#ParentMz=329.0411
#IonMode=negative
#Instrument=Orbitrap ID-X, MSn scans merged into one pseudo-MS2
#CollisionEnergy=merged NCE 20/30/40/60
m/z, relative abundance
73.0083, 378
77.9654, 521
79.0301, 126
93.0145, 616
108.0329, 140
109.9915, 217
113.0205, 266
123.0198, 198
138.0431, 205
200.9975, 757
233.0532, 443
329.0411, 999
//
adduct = [M-H]-
neutral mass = 330.0486
precursor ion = C13H11F2N2O4S-
formula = C13H12F2N2O4S
rdbe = 8
smiles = COC(=O)C1=CN(Cc2cc(F)cc(F)c2)S(=O)(=O)N=C1C
